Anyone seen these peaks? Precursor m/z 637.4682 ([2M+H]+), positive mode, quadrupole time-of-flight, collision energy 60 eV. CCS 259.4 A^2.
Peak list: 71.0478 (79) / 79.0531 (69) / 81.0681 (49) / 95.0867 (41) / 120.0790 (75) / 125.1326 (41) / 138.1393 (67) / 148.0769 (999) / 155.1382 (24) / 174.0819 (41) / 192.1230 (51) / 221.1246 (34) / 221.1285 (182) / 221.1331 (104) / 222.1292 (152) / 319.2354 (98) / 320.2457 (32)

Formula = C19H30N2O2
Precursor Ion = C38H61N4O4+
Fragments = 221.1285 C12H17N2O2+; 148.0769 C9H10NO+; 120.0790 C8H10N+; 79.0531 C6H7+; 71.0478 C4H7O+
Groups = amide, secondary amine, benzene ring
Smiles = CCC(CC)C1CC(NCc2ccc(C(=O)NC)cc2)CCO1
